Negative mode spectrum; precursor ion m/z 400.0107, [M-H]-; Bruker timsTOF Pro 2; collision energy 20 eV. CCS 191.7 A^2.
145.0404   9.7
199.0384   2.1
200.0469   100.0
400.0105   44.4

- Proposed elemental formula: C18H13BrFN3O2
- Top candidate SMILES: c12ccccc1c(C(=O)NC1CC1c1ccc(Br)c(F)c1)n[nH]c2=O
